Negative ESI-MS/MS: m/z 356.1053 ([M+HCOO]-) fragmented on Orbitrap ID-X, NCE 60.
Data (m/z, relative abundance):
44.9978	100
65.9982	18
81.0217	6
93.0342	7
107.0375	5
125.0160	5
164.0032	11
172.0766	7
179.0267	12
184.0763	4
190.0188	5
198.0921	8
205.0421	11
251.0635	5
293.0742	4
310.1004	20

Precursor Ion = C20H19ClNO3-
Neutral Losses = CH2O2 (formic acid from the adduct) to 310.1004
Formula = C19H18ClNO
Rdbe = 11
Smiles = O=C1C=C(NCc2ccccc2)CC(c2ccc(Cl)cc2)C1
Name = 3-(benzylamino)-5-(4-chlorophenyl)cyclohex-2-en-1-one
